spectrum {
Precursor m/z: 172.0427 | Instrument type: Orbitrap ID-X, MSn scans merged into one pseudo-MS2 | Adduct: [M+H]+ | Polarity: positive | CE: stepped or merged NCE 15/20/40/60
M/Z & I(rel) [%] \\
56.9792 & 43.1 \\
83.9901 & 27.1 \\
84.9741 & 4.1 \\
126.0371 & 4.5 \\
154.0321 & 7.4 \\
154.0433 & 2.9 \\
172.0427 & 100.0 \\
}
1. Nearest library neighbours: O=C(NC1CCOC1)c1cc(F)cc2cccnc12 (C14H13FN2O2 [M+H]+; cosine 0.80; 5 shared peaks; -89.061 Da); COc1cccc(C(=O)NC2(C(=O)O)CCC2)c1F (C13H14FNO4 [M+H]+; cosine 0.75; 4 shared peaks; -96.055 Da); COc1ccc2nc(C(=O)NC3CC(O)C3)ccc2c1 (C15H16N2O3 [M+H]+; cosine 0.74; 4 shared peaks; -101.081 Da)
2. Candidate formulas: C7H9NO2S (+0.1 ppm), C5H3F2N5 (-1.3 ppm)
3. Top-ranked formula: C7H9NO2S
4. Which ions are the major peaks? 154.0321 C7H8NOS+; 126.0371 C6H8NS+; 83.9901 C3H2NS+
5. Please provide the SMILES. CC(C)c1nc(C(=O)O)cs1
